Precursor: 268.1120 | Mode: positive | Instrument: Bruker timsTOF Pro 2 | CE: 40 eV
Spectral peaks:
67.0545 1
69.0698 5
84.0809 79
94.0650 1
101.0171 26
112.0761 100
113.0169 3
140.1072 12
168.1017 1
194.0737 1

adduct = [M+H]+
formula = C12H17N3O2S
smiles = CCC(=O)N1CCCC(C(=O)Nc2nccs2)C1
